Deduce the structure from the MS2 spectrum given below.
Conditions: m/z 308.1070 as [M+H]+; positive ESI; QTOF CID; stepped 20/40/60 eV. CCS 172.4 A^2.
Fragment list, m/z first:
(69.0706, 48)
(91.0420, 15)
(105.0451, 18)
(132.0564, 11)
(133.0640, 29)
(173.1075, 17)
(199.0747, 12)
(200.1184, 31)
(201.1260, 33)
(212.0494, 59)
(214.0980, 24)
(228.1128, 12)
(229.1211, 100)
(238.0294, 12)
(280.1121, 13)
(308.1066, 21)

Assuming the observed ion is [M+H]+, M is 308.1070 - 1.0073 = 307.0997 Da.
Filtering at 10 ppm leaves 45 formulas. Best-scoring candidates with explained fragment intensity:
C14H17N3O3S +2.2 ppm, 100%
C10H16F2N5O2P -4.1 ppm, 97%
C8H18N7O2PS +5.5 ppm, 97%
Equal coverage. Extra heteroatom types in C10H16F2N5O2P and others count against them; C14H17N3O3S stands (+2.2 ppm, RDBE 8).
Identify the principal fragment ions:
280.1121 C13H18N3O2S+, loss of carbon monoxide (CO)
229.1211 C13H15N3O+, loss of CH3O2S
214.0980 C12H12N3O+, loss of C2H6O2S
212.0494 C8H10N3O2S+, loss of C6H8O
200.1184 C12H14N3+, loss of C2H4O3S
173.1075 C11H13N2+, loss of C3H5NO3S
105.0451 C6H5N2+, loss of C8H13NO3S
91.0420 C6H5N+, loss of C8H13N2O3S
69.0706 C5H9+, loss of C9H9N3O3S
Putative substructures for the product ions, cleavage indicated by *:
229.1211 *Nc1cccc(-c2noc(C(C)C3CC3)n2)c1
214.0980 *Nc1cccc(-c2noc(C(*)C3CC3)n2)c1
91.0420 *Nc1cccc(*)c1
69.0706 *C(C)C1CC1
We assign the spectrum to N-{3-[5-(1-cyclopropylethyl)-1,2,4-oxadiazol-3-yl]phenyl}methanesulfonamide, formula C14H17N3O3S, SMILES CC(c1nc(-c2cccc(NS(C)(=O)=O)c2)no1)C1CC1.
Similar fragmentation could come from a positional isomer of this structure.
